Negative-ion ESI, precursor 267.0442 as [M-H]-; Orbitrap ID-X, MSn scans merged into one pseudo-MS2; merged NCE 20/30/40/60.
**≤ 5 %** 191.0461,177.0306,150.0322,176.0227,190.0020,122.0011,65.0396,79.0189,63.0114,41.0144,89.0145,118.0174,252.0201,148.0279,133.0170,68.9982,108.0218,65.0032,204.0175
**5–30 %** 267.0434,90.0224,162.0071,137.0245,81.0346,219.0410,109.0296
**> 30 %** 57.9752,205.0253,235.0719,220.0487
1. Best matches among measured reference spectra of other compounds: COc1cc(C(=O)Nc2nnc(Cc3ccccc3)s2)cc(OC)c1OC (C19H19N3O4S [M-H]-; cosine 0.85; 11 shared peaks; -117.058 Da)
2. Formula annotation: C11H12N2O4S
3. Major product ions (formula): 150.0322 C8H6O3-
4. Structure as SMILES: COc1cc(-c2n[nH]c(=S)o2)cc(OC)c1OC
